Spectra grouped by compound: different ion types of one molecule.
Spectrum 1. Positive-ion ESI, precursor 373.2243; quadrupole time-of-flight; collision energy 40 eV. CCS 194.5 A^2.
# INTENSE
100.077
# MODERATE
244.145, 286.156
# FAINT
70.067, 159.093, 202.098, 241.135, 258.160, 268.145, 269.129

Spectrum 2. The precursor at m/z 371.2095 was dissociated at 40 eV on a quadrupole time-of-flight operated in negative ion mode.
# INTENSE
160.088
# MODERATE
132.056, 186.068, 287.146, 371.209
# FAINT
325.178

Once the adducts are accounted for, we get 372.2170 from 373.2243 as [M+H]+, 372.2168 from 371.2095 as [M-H]-.
1. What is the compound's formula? C20H28N4O3
2. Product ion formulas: from the [M+H]+ precursor, 286.156 C16H20N3O2+; 244.145 C14H18N3O+; 202.098 C11H12N3O+; 100.077 C5H10NO+
3. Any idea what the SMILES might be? N#Cc1c2c(n(CC3CCCO3)c1NC(=O)CN1CCOCC1)CCCC2
